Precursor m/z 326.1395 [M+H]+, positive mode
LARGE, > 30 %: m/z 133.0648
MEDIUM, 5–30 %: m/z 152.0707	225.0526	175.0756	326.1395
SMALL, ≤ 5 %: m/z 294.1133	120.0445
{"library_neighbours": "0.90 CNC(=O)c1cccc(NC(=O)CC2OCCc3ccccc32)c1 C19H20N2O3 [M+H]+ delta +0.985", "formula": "C19H19NO4", "precursor_ion": "C19H20NO4+", "fragments": "175.0756 C11H11O2+; 152.0707 C8H10NO2+; 133.0648 C9H9O+", "class": "Benzenoids / Benzene and substituted derivatives", "smiles": "COC(=O)c1ccc(NC(=O)CCc2ccc3c(c2)CCO3)cc1", "instrument": "Orbitrap ID-X", "collision_energy": "NCE 20%"}
